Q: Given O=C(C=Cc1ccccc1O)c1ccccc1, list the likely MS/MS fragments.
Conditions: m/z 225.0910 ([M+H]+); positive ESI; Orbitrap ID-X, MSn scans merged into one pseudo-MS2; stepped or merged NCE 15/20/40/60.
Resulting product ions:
50.0151|27; 51.0229|892; 53.0385|54; 77.0385|789; 95.0490|459; 105.0332|999; 115.0541|21; 153.0697|22; 155.0854|25; 164.0619|23; 165.0699|101; 183.0804|168; 225.0908|67
